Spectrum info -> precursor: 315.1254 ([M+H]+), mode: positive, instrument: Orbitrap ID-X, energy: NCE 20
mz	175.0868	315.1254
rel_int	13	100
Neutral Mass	314.1179
Candidate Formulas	C10H23ClN4O3S (+0.6 ppm), C16H15FN4O2 (+0.7 ppm), C18H19ClN2O (-1.5 ppm), C11H18F4N4S (-2.3 ppm); 22 CHNOPSFCl formulas within 5 ppm
Formula	C16H15FN4O2
Precursor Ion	C16H16FN4O2+
Smiles	O=C(NCc1cncc(N2CCCC2=O)c1)c1cncc(F)c1
Name	5-fluoro-N-{[5-(2-oxopyrrolidin-1-yl)pyridin-3-yl]methyl}pyridine-3-carboxamide
